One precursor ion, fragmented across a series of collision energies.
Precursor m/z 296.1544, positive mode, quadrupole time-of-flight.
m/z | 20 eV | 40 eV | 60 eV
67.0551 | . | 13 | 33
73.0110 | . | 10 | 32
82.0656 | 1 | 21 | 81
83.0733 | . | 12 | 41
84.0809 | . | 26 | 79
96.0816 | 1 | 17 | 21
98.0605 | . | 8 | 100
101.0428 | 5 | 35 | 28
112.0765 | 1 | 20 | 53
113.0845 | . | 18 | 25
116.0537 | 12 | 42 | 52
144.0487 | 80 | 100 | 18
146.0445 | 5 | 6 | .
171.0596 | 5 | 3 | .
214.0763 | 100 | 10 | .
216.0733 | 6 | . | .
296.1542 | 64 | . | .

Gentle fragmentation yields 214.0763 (C7H12N5OS+) as the main ion, while stronger fragmentation makes 98.0605 (C5H8NO+) the main ion.
Anyone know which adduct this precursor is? [M+H]+. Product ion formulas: 214.0763 C7H12N5OS+; 144.0487 C6H10NOS+; 116.0537 C5H10NS+; 112.0765 C6H10NO+; 101.0428 C5H9S+; 98.0605 C5H8NO+; 96.0816 C6H10N+; 84.0809 C5H10N+. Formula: C13H21N5OS. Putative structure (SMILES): C1CCC(Sc2nnnn2C2CCCCC2)C(=O)NC1.
